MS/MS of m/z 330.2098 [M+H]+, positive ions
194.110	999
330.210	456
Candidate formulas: C18H24FN5 (+2.9 ppm), C13H30F2N3O2P (-5.6 ppm), C15H30F3NOS (+7.6 ppm), C13H27N7OS (+8.3 ppm); 15 CHNOPSFCl formulas within 10 ppm
What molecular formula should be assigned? C18H24FN5
Determine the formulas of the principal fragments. 194.110 C10H13FN3+
Annotation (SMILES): Cc1cccnc1CN(C)CC1CC(F)CN1Cc1cncnc1
Instrument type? Bruker timsTOF Pro 2
Collision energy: 20 eV
CCS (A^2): 171.2
